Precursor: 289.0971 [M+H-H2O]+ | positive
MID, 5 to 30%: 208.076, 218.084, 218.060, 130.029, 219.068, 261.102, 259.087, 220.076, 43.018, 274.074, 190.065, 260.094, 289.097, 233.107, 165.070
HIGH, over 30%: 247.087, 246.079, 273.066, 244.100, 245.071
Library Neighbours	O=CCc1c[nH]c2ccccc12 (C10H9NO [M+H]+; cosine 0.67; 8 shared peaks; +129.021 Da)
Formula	C18H14N2O3
Name	2-benzoyl-N-(5-methyl-3-isoxazolyl)benzamide
Smiles	Cc1cc(NC(=O)c2ccccc2C(=O)c2ccccc2)no1
Instrument	Orbitrap ID-X
Collision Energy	45% (normalized)
